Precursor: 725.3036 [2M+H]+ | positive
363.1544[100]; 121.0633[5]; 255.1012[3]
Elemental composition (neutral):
C18H22N2O6
Report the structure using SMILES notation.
COc1ccc(CN2CC(C(=O)N3CCOC(C(=O)O)C3)CC2=O)cc1
MS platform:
Bruker timsTOF Pro 2
Which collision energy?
20 eV
CCS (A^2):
255.8
